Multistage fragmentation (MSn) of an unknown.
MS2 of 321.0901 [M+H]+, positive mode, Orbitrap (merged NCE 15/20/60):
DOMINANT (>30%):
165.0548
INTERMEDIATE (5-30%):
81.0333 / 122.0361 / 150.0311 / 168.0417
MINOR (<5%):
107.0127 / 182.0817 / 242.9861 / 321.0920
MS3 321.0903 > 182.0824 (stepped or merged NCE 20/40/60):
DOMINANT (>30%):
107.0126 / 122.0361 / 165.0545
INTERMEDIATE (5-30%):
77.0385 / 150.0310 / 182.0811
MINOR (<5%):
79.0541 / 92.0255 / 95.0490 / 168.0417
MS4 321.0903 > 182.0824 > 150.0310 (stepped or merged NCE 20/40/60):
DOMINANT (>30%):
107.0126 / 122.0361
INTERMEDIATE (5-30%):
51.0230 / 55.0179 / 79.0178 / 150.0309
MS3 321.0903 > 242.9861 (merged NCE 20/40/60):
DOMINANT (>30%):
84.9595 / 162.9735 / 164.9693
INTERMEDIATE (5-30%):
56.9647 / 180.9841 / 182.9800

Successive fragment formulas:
C15H17N2O4S+ -(C6H5NOS)-> C9H12NO3+ -(CH6N)-> C8H6O3+
Which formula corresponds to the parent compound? C15H16N2O4S. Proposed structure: COc1cccc(OC)c1C(=O)NC(=S)NCc1ccco1.
